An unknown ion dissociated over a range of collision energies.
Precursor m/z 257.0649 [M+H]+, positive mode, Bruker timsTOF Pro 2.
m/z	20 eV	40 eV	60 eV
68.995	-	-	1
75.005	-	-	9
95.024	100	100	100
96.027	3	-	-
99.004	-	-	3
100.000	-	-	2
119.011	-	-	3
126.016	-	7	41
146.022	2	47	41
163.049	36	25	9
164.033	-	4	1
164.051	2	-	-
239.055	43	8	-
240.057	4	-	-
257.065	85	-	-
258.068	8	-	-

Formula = C10H7F3N4O
Smiles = O=C(Nc1cc(C(F)(F)F)ccn1)c1cc[nH]n1
